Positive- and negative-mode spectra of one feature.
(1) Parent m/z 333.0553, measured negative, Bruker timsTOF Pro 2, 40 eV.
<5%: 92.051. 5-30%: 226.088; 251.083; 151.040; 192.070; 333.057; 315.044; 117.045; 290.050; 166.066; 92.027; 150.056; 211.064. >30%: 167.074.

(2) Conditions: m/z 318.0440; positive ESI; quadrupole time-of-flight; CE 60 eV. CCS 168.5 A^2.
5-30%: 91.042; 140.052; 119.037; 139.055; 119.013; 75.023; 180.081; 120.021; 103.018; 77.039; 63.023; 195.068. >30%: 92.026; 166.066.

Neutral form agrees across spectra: 334.0626 from 333.0553 as [M-H]-, 334.0633 from 318.0440 as [M+H-NH3]+.
formula	C15H14N2O5S
fragments	from the [M-H]- precursor, 315.044 C15H11N2O4S-, 290.050 C14H12NO4S-, 117.045 C7H5N2-, 92.051 C6H6N-, 92.027 C6H4O-
smiles	c1cccc(C(N)=O)c1NS(=O)(=O)c1ccc(C(=O)OC)cc1
